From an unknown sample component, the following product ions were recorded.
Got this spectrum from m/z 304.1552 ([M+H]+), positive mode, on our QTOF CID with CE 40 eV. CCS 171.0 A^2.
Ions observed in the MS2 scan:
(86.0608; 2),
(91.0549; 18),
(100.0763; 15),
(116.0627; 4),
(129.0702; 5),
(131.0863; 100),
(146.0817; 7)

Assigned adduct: [M+H]+. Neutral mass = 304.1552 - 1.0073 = 303.1479 Da.
Q: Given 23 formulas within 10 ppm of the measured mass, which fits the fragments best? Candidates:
C17H21NO4 +2.9 ppm, 100%
C15H18FN5O -5.3 ppm, 95%
C11H22N5O3P +6.3 ppm, 97%
C10H18FN7O3 +7.9 ppm, 97%
The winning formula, C17H21NO4, shows a +2.9 ppm deviation and RDBE 8.
Sub-formulas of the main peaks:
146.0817 C6H12NO3+, loss of C11H10O
131.0863 C10H11+, loss of C7H11NO4
129.0702 C10H9+, loss of C7H13NO4
116.0627 C9H8+, loss of C8H14NO4
100.0763 C5H10NO+, loss of C12H12O3
91.0549 C7H7+, loss of C10H15NO4; benzyl/tropylium
Final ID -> COC1(C(=O)O)CCN(C(=O)C2CCc3ccccc3C2)C1 | C17H21NO4
